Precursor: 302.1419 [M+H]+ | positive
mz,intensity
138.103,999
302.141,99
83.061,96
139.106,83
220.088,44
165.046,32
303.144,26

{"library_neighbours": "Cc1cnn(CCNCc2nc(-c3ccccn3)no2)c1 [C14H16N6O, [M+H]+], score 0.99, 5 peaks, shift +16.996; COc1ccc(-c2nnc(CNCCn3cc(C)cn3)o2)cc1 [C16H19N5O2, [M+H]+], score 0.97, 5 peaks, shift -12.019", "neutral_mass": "301.1339", "formula": "C15H16FN5O", "fragments": "220.088 C11H11FN3O+, 165.046 C8H6FN2O+, 138.103 C7H12N3+, 83.061 C4H7N2+", "name": "{[5-(4-fluorophenyl)-1,3,4-oxadiazol-2-yl]methyl}[2-(4-methyl-1H-pyrazol-1-yl)ethyl]amine", "smiles": "Cc1cnn(CCNCc2nnc(-c3ccc(F)cc3)o2)c1", "instrument": "Bruker timsTOF Pro 2", "collision_energy": "20 eV", "ccs": "171.4"}
